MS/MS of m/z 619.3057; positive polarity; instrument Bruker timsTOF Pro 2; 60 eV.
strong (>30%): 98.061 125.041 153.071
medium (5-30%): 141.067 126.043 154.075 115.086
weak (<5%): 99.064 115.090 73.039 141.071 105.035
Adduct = [2M+H]+
Neutral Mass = 309.1489
Formula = C15H20FN3O3
Precursor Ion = C30H41F2N6O6+
Fragments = 153.071 C9H10FO+, 115.086 C5H11N2O+, 98.061 C5H8NO+, 73.039 C2H5N2O+
Name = 1-[(4-ethoxy-3-fluorophenyl)methyl]-3-[(3S)-1-methyl-5-oxopyrrolidin-3-yl]urea
Smiles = c1c(CNC(=O)NC2CC(=O)N(C)C2)ccc(OCC)c1F
